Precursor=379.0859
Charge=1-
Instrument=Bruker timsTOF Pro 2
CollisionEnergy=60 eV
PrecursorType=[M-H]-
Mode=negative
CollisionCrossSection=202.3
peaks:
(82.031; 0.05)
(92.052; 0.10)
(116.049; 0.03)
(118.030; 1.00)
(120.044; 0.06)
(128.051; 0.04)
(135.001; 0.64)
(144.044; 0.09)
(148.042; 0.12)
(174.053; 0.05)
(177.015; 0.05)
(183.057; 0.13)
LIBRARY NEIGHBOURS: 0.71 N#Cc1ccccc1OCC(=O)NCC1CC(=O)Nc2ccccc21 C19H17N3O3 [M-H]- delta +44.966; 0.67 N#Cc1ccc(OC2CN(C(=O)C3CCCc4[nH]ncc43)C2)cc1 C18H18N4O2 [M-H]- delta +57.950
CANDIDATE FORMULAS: C21H17ClN2O3 (+1.1 ppm), C13H27Cl2FN2OS2 (+1.5 ppm), C19H19ClF2N2S (+1.6 ppm), C12H22ClN6O2PS (-5.1 ppm), C13H22Cl2N6OS (-5.5 ppm); 171 CHNOPSFCl formulas within 10 ppm
FORMULA: C21H17ClN2O3
SMILES: O=C(NC1CC1)c1cccc(NC(=O)c2ccc(-c3ccccc3Cl)o2)c1
NAME: 5-(2-chlorophenyl)-N-[3-(cyclopropylcarbamoyl)phenyl]furan-2-carboxamide
